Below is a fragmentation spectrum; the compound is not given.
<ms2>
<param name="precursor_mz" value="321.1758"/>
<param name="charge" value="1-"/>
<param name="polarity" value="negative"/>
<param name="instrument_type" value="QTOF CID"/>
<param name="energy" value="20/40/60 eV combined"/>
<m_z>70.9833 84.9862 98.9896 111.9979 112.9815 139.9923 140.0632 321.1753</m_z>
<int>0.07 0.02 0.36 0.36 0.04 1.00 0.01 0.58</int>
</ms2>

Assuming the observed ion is [M-H]-, M is 321.1758 + 1.0073 = 322.1831 Da.
Elemental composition C16H26N4OS (+1.1 ppm, RDBE 6), picked from 22 formulas within 10 ppm.
Sub-formulas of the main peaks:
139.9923 C4H2N3OS-, loss of C12H23N
111.9979 C3H2N3S-, loss of C13H23NO
All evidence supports C16H26N4OS with the connectivity C1CCCCC1N(C(=O)CSc1nnc[nH]1)C1CCCCC1.
